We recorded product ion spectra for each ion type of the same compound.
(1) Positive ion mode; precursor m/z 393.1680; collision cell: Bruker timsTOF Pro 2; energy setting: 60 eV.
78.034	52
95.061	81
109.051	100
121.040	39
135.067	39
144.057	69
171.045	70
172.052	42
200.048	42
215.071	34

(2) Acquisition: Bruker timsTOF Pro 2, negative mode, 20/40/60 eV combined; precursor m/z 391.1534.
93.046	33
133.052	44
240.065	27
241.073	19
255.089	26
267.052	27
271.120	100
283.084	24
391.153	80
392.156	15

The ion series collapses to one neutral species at 392.1607 from 393.1680 as [M+H]+, 392.1607 from 391.1534 as [M-H]-.
formula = C20H20N6O3
fragments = from the [M-H]- precursor, 283.084 C14H11N4O3-, 271.120 C14H15N4O2-, 255.089 C13H11N4O2-, 133.052 C6H5N4-, 93.046 C5H5N2-
smiles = c1(OC)ccc(C2C(C(=O)Nc3ccccn3)=C(C)Nc3ncnn32)cc1OC
